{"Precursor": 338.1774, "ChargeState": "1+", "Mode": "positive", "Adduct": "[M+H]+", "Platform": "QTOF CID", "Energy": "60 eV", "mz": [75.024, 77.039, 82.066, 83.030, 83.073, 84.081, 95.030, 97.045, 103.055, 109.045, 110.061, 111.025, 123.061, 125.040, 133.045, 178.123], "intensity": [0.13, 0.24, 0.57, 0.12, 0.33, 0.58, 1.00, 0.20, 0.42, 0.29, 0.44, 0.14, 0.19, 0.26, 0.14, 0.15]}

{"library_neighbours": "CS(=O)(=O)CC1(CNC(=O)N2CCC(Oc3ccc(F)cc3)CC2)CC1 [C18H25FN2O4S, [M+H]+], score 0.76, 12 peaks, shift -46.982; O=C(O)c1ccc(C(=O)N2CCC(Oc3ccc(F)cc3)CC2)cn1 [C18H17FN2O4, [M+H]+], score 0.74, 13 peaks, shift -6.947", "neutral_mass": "337.1689", "formula": "C18H24FNO4", "smiles": "O=C(CC1(O)CCOCC1)N1CCCC1COc1ccc(F)cc1"}
